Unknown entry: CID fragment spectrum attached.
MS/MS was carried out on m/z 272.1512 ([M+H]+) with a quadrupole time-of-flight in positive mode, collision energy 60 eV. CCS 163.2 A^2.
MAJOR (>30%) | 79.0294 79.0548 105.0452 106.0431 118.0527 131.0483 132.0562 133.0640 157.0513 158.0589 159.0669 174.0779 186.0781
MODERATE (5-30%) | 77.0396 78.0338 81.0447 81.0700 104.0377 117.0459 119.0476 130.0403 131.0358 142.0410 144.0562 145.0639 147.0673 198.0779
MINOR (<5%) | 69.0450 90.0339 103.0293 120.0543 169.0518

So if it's [M+H]+, the molecule itself is 272.1512 - 1.0073 = 271.1439 Da.
Even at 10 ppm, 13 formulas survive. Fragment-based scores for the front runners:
C14H17N5O +2.3 ppm, 100%
C12H22N3O2P -3.8 ppm, 49%
C13H21NO5 +7.2 ppm, 50%
m/z 105.0452 -> C6H5N2+ (from C14H17N5O); no match within C13H21NO5.
best_formula=C14H17N5O ppm_error=+2.3 rdbe=9
Fragment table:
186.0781 C9H8N5+, loss of C5H10O
174.0779 C8H8N5+, loss of C6H10O
159.0669 C8H7N4+, loss of C6H11NO
157.0513 C8H5N4+, loss of C6H13NO
132.0562 C7H6N3+, loss of C7H12N2O
118.0527 C7H6N2+, loss of C7H12N3O
105.0452 C6H5N2+, loss of C8H13N3O
79.0548 C6H7+, loss of C8H11N5O
79.0294 C4H3N2+, loss of C10H15N3O
Bond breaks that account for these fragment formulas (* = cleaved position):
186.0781 *CNc1nccc(-c2cnccn2)n1
174.0779 *Nc1nccc(-c2cnccn2)n1
159.0669 *c1nccc(-c2cnccn2)n1
157.0513 *c1nccc(-c2cnccn2)n1
With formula C14H17N5O, the structure that explains the spectrum is n1ccnc(-c2ccnc(NCC3CCCC3O)n2)c1.
